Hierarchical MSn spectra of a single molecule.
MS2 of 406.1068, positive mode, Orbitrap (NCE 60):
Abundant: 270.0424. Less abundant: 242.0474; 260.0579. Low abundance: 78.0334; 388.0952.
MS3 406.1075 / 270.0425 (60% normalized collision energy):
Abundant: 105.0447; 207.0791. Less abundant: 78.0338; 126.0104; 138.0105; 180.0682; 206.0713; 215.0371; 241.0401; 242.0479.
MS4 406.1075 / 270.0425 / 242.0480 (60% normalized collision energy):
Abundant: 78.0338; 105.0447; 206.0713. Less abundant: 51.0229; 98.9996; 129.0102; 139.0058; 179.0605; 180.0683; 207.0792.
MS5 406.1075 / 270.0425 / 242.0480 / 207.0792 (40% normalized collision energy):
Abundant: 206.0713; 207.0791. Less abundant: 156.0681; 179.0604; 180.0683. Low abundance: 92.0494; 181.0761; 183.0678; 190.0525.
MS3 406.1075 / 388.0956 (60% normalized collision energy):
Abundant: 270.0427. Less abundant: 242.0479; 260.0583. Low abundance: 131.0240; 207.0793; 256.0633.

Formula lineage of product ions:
C21H17ClN5O2+, minus C7H8N2O gives C14H9ClN3O+, minus CO gives C13H9ClN3+, minus Cl gives C13H9N3+
C21H17ClN5O2+, minus H2O gives C21H15ClN5O+
{"adduct": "[M+H]+", "formula": "C21H16ClN5O2", "name": "4-{2-[(4-CHLOROPHENYL)AMINO]-1H-1,3-BENZODIAZOLE-5-CARBONYL}-N-METHYLPYRIDINE-2-CARBOXAMIDE", "smiles": "O=C(c1ccnc(C(=O)NC)c1)c1ccc2nc(Nc3ccc(Cl)cc3)[nH]c2c1"}
